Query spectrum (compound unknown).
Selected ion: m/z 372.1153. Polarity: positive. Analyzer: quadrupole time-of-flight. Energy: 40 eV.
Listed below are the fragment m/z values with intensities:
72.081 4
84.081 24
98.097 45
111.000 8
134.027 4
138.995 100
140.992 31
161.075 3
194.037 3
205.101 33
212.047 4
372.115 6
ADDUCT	[M+H]+
FORMULA	C16H22ClN3O3S
SMILES	O=C(c1cccc(Cl)c1)N1CC(S(=O)(=O)NCCN2CCCC2)C1
